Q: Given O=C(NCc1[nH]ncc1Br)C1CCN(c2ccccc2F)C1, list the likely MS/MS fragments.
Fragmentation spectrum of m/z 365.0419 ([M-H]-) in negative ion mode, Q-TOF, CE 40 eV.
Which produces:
78.9199:24[Br-] 84.0460:39[C4H6NO-] 96.0456:9[C5H6NO-] 110.0412:77[C6H5FN-] 117.9287:7 144.9404:100[C3H2BrN2-] 164.0864:8[C10H11FN-] 169.0758:6[C11H9N2-] 173.9667:40[C4H5BrN3-] 174.9510:21 187.0880:97[C11H11N2O-] 207.0943:82[C11H12FN2O-]
Ion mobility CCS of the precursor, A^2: 182.2
